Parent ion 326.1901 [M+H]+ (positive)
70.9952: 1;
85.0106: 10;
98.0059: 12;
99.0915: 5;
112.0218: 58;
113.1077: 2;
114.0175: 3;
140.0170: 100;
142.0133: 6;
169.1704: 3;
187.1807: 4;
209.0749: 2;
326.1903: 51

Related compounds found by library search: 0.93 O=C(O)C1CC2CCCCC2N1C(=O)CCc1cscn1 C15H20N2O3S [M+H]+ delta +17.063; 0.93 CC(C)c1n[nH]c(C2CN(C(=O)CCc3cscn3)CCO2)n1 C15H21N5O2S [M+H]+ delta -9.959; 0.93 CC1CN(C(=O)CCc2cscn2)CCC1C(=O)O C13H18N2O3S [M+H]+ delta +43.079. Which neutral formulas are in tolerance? C16H27N3O2S (+1.3 ppm), C12H27N3O7 (-6.4 ppm), C12H23N9S (+9.6 ppm); 26 CHNOPSFCl formulas within 10 ppm. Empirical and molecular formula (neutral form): C16H27N3O2S. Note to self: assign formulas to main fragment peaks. 187.1807 C10H23N2O+, 140.0170 C6H6NOS+, 112.0218 C5H6NS+, 99.0915 C5H11N2+, 98.0059 C4H4NS+. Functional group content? amide, alcohol, tertiary amine, piperazine, thiazole. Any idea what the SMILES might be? CC(C)(C)C(O)CN1CCN(C(=O)CCc2cscn2)CC1. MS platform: Bruker timsTOF Pro 2. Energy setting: stepped 20/40/60 eV. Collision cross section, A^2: 180.4.
